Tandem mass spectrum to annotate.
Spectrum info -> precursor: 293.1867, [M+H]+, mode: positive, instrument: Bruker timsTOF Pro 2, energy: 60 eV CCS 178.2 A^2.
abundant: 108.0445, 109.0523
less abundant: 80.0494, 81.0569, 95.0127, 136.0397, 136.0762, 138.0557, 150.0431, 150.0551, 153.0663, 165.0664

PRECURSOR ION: C16H25N2O3+
FORMULA: C16H24N2O3
RDBE: 6
GROUPS: amide; pyridine
SMILES: Cn1cc(C(=O)NCC2CCOC2C(C)(C)C)ccc1=O
